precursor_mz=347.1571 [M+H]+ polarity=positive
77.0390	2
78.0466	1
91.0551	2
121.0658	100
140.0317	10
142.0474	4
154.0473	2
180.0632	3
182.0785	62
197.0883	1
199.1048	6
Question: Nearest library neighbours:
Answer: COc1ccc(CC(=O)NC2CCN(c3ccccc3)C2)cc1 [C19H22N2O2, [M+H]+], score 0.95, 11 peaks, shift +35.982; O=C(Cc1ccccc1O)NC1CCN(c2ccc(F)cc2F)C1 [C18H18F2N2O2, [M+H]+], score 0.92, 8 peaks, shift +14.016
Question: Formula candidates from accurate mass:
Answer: C19H20F2N2O2 (+1.6 ppm), C13H23ClN6O3 (-6.3 ppm), C13H25ClF2N2O4 (+7.9 ppm), C16H24F2N2O2S (-8.2 ppm), C15H16F2N8 (+9.3 ppm); 66 CHNOPSFCl formulas within 10 ppm
Question: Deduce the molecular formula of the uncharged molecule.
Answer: C19H20F2N2O2
Question: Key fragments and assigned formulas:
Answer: 199.1048 C10H13F2N2+; 182.0785 C10H10F2N+; 142.0474 C7H6F2N+; 140.0317 C7H4F2N+
Question: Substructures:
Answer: amide; methoxy; aniline nitrogen; benzene ring; pyrrolidine; aryl fluoride
Question: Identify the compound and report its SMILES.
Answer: COc1ccc(CC(=O)NC2CCN(c3ccc(F)cc3F)C2)cc1
Question: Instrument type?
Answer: Bruker timsTOF Pro 2
Question: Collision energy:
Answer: 40 eV
Question: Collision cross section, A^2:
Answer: 183.2
